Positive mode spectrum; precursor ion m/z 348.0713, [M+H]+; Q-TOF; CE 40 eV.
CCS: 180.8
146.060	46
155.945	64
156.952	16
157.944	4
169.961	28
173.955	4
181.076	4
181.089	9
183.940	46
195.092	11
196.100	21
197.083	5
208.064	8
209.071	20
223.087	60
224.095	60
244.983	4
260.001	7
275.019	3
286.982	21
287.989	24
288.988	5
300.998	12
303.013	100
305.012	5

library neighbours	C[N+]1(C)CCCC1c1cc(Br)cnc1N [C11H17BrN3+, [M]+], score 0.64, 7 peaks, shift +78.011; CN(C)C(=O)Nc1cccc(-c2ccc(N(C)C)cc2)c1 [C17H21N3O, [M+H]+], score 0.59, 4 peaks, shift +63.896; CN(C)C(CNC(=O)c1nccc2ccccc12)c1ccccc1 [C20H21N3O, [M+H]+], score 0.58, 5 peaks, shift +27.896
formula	C16H18BrN3O
neutral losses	C2H7N (dimethylamine or ethylamine) to 303.013
smiles	c1c(C)cc(CN(C)C)cc1NC(=O)c1ncccc1Br
